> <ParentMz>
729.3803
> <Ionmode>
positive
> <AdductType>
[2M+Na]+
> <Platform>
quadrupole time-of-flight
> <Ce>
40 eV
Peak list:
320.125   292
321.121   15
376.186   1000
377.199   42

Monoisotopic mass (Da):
353.1964
Formula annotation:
C18H23N7O
Ion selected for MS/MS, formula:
C36H46N14NaO2+
SMILES:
Cc1nn(C)c2nc(C3CC3)cc(C(=O)Nc3ncnn3C(C)(C)C)c12
